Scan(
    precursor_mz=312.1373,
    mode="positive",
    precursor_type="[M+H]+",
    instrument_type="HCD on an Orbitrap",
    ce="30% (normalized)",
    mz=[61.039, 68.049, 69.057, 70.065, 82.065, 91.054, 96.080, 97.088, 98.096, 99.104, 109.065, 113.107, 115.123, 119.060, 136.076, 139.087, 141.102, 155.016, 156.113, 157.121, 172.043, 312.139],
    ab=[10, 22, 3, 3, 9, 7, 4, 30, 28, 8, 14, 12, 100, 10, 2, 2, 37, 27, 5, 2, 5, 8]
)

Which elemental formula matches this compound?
C14H21N3O3S
Can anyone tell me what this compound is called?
tolazamide
Translate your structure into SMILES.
Cc1ccc(S(=O)(=O)NC(=O)NN2CCCCCC2)cc1
